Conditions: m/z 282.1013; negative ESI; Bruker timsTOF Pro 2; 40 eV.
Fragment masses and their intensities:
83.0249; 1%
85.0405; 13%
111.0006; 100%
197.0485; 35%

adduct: [M-H]-
formula: C13H18ClN3O2
smiles: CC(C)NC(=O)NCCNC(=O)c1ccc(Cl)cc1
name: 4-chloro-N-(2-{[(propan-2-yl)carbamoyl]amino}ethyl)benzamide
